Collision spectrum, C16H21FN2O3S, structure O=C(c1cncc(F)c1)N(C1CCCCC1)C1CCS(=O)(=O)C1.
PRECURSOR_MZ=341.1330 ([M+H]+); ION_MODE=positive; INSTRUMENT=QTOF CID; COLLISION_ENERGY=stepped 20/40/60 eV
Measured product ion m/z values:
<peaks>
76.019, 4 = C5H2N+
83.086, 3 = C6H11+
96.025, 40 = C5H3FN+
98.040, 2 = C5H5FN+
124.020, 75 = C6H3FNO+
126.036, 3 = C6H5FNO+
165.047, 5 = C8H6FN2O+
166.054, 5
167.062, 3 = C8H8FN2O+
241.045, 5 = C10H10FN2O2S+
259.056, 100 = C10H12FN2O3S+
341.134, 49 = C16H22FN2O3S+
</peaks>
